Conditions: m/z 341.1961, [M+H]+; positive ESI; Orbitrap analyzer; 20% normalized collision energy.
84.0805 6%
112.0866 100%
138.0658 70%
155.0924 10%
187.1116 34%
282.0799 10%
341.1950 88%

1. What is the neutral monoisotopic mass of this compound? 340.1899
2. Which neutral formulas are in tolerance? C19H24N4O2 (-3.2 ppm), C12H29N4O5P (+3.7 ppm), C15H20N10 (+4.7 ppm); 19 CHNOPSFCl formulas within 5 ppm
3. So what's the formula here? C19H24N4O2
4. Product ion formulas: 187.1116 C13H15O+, 155.0924 C6H11N4O+, 138.0658 C6H8N3O+, 112.0866 C5H10N3+
5. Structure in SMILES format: Cc1cc(NC(=O)NC2CC3(CCCC3)Oc3ccccc32)n(C)n1
6. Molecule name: 1-{3,4-dihydrospiro[1-benzopyran-2,1'-cyclopentan]-4-yl}-3-(1,3-dimethyl-1H-pyrazol-5-yl)urea
